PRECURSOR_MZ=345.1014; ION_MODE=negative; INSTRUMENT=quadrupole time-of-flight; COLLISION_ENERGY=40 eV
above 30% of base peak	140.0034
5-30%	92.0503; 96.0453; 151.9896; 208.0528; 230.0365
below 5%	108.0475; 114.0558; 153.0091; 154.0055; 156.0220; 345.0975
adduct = [M-H]-
formula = C18H19ClN2O3
smiles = O=C(O)C1CCCN1Cc1cc(Cl)ccc1OCc1cccnc1
